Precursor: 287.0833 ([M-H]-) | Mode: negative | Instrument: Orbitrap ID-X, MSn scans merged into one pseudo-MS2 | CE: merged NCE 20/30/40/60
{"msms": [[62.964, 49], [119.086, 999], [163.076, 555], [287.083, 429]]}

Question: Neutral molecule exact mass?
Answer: 288.0915
Question: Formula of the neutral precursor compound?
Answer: C16H17O3P
Question: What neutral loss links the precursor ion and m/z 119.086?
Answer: C7H5O3P
Question: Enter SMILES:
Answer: Cc1cc(C)c(C(=O)P(=O)(O)c2ccccc2)c(C)c1
